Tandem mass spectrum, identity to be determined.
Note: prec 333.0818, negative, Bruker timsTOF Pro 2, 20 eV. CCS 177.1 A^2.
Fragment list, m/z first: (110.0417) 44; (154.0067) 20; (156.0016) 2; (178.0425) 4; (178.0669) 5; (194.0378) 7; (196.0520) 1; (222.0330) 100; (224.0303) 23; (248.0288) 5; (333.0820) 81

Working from [M-H]-: M = 333.0818 + 1.0073 = 334.0891 Da.
Formula: C17H16ClFN2O2, +1.9 ppm, RDBE 10 (one of 89 candidates at 10 ppm).
Interpreting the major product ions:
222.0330 C11H9ClNO2-, loss of C6H6FN
194.0378 C10H9ClNO-, loss of C7H6FNO
178.0669 C10H9FNO-, loss of C7H6ClNO
178.0425 C10H9ClN-, loss of C7H6FNO2
154.0067 C7H5ClNO-, loss of C10H10FNO
110.0417 C6H5FN-, loss of C11H10ClNO2
The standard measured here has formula C17H16ClFN2O2 and structure O=C(CCCNC(=O)c1ccc(Cl)cc1)Nc1ccc(F)cc1.
